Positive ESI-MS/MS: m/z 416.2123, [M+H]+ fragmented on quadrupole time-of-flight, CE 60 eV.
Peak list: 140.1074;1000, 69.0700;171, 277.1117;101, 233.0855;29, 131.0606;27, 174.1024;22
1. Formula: C21H29N5O2S
2. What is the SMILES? Cc1cccc(-n2c(SCCNC(=O)C3CCCC3)nnc2N2CCOCC2)c1
